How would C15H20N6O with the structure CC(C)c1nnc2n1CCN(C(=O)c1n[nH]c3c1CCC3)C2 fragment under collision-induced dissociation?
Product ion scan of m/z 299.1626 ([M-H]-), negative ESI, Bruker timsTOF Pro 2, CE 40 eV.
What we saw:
strong (>30%): 107.0614 176.0830
medium (5-30%): 105.0453
weak (<5%): 133.0764 165.1121
